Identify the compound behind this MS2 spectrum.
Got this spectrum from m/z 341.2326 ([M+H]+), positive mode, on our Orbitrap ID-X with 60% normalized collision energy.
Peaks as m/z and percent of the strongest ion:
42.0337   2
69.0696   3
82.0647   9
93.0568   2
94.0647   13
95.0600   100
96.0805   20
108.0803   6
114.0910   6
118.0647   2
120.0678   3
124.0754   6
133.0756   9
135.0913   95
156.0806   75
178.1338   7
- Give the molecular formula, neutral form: C20H28N4O
- Report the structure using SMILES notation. CC(C)c1ccccc1NC(=O)CN1CCC(Cc2cnn(C)c2)C1
